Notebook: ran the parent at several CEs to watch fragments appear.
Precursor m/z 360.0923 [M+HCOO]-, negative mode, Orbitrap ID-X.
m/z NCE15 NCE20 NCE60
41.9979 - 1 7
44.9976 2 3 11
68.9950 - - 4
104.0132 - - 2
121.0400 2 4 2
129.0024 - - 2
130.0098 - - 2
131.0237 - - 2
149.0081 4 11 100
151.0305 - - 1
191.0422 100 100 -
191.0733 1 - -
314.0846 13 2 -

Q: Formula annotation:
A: C12H12F3N5O2
Q: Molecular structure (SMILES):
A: CC(C(=O)Nc1cnn(C)c1)n1nc(C(F)(F)F)ccc1=O
